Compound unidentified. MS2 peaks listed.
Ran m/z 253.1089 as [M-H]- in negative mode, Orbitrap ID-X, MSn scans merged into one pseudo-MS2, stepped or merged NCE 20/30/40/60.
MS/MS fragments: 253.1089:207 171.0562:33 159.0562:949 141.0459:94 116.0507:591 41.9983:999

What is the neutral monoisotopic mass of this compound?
254.1168
Formula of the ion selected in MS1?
C14H13N4O-
MS2 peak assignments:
159.0562 C9H7N2O-, 116.0507 C8H6N-, 41.9983 CNO-
Fragment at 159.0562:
C9H7N2O-
Precursor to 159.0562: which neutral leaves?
C5H6N2
Are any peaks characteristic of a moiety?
41.9983 = cyanate
Assigned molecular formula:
C14H14N4O
double_bond_equivalents:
10
Detected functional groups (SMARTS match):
amide, benzene ring, indole, pyrazole
Structure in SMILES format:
Cc1cc(CNC(=O)c2cc3ccccc3[nH]2)n[nH]1
